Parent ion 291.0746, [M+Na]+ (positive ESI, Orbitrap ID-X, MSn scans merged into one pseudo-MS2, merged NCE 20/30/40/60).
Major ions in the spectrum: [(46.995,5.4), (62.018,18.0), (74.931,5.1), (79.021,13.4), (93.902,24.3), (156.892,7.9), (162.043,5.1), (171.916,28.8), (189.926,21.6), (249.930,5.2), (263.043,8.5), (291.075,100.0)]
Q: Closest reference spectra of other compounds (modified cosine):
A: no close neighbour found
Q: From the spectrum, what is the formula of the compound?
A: C15H12N2O3
Q: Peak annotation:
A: 263.043 C13H8N2NaO3+
Q: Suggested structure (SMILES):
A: c1cc2cccnc2c2[nH]cc(C(=O)OCC)c(=O)c12
